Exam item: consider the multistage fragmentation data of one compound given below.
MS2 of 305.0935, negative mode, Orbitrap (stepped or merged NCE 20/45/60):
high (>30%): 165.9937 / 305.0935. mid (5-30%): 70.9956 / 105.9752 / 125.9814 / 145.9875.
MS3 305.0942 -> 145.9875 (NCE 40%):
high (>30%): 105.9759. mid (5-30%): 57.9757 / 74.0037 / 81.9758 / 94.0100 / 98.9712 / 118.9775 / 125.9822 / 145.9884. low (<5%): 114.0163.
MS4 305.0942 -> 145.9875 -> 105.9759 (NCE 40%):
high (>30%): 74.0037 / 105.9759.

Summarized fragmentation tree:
C13H16F3N2OS- -(C8H14FNO)-> C5H2F2NS- -(F2H2)-> C5NS-
Adduct	[M-H]-
Formula	C13H17F3N2OS
Smiles	CCC1(CNC(=O)Cc2nc(C(F)(F)F)cs2)CCC1
